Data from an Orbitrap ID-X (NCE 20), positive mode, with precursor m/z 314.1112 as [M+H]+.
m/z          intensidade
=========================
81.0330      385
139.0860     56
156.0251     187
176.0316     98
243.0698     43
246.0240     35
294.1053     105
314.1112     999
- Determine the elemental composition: C14H14F3N3O2
- Write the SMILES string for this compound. C1CN(C(=O)c2cncc(C(F)(F)F)c2)CC12CNC(=O)C2
